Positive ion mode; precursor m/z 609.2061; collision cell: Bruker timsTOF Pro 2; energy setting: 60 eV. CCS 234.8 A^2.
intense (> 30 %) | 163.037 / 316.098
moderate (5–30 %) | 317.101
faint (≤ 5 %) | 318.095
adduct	[2M+Na]+
formula	C15H19NO3S
precursor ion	C30H38N2NaO6S2+
rdbe	7
name	rac-(1R,3S)-3-[(prop-2-en-1-yl)[(thiophen-2-yl)methyl]carbamoyl]cyclopentane-1-carboxylic acid
smiles	C=CCN(Cc1cccs1)C(=O)C1CCC(C(=O)O)C1
